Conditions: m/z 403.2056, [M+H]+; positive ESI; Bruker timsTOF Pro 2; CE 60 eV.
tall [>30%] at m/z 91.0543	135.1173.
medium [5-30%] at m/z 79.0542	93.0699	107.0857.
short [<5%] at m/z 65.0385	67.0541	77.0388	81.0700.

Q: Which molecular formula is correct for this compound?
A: C22H30N2O3S
Q: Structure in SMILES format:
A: O=C(N1CCN(S(=O)(=O)Cc2ccccc2)CC1)C12CC3CC(CC(C3)C1)C2
